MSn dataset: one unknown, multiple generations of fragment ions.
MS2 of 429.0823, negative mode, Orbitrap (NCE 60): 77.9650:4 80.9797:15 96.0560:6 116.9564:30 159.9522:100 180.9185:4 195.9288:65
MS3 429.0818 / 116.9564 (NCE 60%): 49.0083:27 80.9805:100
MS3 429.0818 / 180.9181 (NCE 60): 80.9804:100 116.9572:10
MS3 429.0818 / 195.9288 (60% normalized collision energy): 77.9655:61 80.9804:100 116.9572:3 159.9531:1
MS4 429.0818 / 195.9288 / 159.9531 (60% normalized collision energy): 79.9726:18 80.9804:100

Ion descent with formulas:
C17H22ClN4O3S2-, minus C13H20N4O3S gives C4H2ClS-
C17H22ClN4O3S2-, minus C13H20N4O gives C4H2ClO2S2-
C17H22ClN4O3S2-, minus C13H19N3O gives C4H3ClNO2S2-, minus ClH gives C4H2NO2S2-
{"adduct": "[M-H]-", "formula": "C17H23ClN4O3S2", "smiles": "C1CN(S(=O)(=O)c2ccc(Cl)s2)CCC1C(=O)Nc1cc(C)nn1C(C)C"}
